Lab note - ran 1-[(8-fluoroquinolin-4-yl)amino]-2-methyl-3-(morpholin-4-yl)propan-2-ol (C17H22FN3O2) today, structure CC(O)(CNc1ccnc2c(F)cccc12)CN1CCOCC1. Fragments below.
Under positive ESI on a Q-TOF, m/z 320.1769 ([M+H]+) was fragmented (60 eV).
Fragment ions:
MZ: [70.0650, 72.0807, 100.0758, 128.0498, 147.0481, 148.0557, 155.0610, 158.1182, 162.0594, 163.0666, 174.0594, 175.0670]
i: [14, 7, 100, 12, 8, 7, 40, 7, 8, 9, 16, 35]
Ion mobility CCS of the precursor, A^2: 171.7
